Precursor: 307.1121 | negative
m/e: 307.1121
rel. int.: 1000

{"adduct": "[M-H]-", "candidate_formulas": "C15H20N2O3S (-0.3 ppm), C9H19F3N2O6 (-0.5 ppm), C12H21FN2O4S (-4.0 ppm), C8H17FN8O2S (+4.7 ppm); 20 CHNOPSFCl formulas within 5 ppm", "formula": "C15H20N2O3S", "smiles": "CN1C(=O)Cc2cc(NS(=O)(=O)C3CCCCC3)ccc21", "instrument": "Orbitrap ID-X", "collision_energy": "NCE 20"}
